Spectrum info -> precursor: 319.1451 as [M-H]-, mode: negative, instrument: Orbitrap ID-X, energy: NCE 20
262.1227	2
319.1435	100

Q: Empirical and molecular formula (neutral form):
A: C20H20N2O2
Q: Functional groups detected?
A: lactam, methoxy, benzene ring, indole
Q: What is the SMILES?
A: COc1cccc(-c2[nH]c3ccccc3c2C2CCC(=O)N2C)c1
